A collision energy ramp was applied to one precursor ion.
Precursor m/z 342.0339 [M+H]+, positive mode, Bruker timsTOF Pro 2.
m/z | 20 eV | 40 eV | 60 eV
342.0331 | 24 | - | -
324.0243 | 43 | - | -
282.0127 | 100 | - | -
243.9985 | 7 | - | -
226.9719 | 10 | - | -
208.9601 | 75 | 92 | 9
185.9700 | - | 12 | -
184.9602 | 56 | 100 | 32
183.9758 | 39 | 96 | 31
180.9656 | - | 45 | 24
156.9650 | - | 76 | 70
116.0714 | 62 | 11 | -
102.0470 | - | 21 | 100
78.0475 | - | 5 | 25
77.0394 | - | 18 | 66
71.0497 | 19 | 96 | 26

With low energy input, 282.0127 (C12H13BrNO2+) is the prominent product ion; with high energy input, 102.0470 (C8H6+) is.
1. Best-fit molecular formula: C14H16BrNO4
2. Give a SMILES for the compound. O=C(O)CC(NC(=O)C1CCCO1)c1cccc(Br)c1
